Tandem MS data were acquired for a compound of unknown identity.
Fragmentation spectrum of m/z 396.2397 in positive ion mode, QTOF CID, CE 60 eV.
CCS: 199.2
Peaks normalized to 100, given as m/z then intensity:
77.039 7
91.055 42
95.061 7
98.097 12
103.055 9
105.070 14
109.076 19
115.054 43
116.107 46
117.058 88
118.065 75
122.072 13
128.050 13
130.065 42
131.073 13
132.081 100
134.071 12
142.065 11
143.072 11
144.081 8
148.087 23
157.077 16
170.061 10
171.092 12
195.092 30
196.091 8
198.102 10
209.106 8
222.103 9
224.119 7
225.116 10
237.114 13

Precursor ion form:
[M+H]+
Q: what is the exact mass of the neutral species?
395.2321
What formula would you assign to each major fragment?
132.081 C9H10N+, 118.065 C8H8N+, 117.058 C8H7N+, 116.107 C6H14NO+, 115.054 C9H7+
Formula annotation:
C22H29N5O2
What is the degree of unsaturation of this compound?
11
Which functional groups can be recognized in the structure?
alcohol; tertiary amine; aniline nitrogen; benzene ring; piperidine; pyrazole
Which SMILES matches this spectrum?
C(c1ccccc1NCc1cc(-c2cnn(C)c2C)no1)N1CCC(CO)CC1
Compound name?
(1-{[2-({[3-(1,5-dimethyl-1H-pyrazol-4-yl)-1,2-oxazol-5-yl]methyl}amino)phenyl]methyl}piperidin-4-yl)methanol
